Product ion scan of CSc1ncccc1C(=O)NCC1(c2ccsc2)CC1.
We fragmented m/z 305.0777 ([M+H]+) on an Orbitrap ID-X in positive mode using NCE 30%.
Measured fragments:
Mz: 152.0163 | y: 100 | ann: C7H6NOS+; Mz: 137.0417 | y: 14 | ann: C8H9S+; Mz: 124.0212 | y: 4 | ann: C6H6NS+; Mz: 109.0103 | y: 7 | ann: C6H5S+
